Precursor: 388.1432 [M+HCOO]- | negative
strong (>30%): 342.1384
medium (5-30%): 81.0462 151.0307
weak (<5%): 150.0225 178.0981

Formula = C17H18FN5O2
Precursor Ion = C18H19FN5O4-
Groups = amide, benzene ring, piperidine, pyrazole, aryl fluoride
Smiles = Cn1cc(C(=O)NC2CCN(c3nc4c(F)cccc4o3)CC2)cn1
Instrument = Bruker timsTOF Pro 2
Collision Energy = 20/40/60 eV combined
Ccs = 197.6
